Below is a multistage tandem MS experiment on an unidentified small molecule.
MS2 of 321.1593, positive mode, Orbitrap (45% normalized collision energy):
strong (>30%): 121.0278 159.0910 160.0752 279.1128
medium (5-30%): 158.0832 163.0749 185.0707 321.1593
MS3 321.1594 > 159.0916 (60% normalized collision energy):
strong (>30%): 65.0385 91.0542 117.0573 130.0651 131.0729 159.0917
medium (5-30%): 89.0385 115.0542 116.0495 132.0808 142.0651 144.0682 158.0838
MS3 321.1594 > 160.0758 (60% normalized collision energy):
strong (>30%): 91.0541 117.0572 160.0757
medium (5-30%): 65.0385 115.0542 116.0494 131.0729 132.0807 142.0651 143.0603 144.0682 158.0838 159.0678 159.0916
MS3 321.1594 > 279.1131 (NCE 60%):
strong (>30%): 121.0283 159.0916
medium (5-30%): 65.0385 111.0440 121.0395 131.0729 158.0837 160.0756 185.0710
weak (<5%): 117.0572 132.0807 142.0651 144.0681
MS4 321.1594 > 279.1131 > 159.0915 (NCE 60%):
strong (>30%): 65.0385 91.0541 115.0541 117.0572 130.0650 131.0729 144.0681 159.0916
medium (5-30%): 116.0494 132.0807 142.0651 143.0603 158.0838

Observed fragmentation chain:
C20H21N2O2+ -(C10H10O2)-> C10H11N2+
C20H21N2O2+ -(C10H11NO)-> C10H10NO+
C20H21N2O2+ -(C3H6)-> C17H15N2O2+ -(C7H4O2)-> C10H11N2+
Precursor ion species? [M+H]+
Deduce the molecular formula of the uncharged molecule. C20H20N2O2
SMILES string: Cc1ccc2c(NC(=O)c3ccc(OC(C)C)cc3)cccc2n1
